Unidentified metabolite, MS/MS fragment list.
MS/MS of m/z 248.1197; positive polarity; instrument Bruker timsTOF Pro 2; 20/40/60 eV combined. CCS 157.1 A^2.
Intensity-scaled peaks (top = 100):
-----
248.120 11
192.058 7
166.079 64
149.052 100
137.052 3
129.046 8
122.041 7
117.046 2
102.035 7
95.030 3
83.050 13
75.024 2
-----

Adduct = [M+H-CH3OH]+
Formula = C14H18FN3O2
Smiles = COC(C)(C)CC(=O)NCc1nc2c(F)cccc2[nH]1
Name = N-[(4-fluoro-1H-1,3-benzodiazol-2-yl)methyl]-3-methoxy-3-methylbutanamide
